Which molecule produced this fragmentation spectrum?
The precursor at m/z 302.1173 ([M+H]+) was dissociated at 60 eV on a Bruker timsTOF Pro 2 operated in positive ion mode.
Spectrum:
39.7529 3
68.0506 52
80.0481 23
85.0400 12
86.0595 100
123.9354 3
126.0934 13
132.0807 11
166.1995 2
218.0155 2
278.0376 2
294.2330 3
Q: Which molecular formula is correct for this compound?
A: C12H19N3O4S
Q: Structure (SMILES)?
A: n1oc(C2CC(O)CN2S(=O)(=O)CCC2CC2)nc1C
